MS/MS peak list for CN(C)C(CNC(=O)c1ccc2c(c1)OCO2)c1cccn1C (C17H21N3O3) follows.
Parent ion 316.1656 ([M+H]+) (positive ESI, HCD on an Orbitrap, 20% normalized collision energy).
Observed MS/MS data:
271.1077   100
254.0810   10
190.0496   3
149.0230   60
